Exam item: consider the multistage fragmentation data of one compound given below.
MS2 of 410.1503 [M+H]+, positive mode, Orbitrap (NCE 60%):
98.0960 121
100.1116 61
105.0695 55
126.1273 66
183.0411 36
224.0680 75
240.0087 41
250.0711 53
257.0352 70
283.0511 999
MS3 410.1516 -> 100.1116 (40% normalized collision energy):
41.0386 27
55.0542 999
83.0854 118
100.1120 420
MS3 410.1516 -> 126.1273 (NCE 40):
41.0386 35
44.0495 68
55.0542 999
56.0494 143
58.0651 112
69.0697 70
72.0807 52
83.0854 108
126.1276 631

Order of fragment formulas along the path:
C20H23F3N3OS+ -(C14H9F3N2OS)-> C6H14N+
C20H23F3N3OS+ -(C12H7F3N2OS)-> C8H16N+
FORMULA	C20H22F3N3OS
SMILES	O=C(C(C)Sc1nc(-c2ccccc2)cc(C(F)(F)F)n1)N1CCCC(C)C1
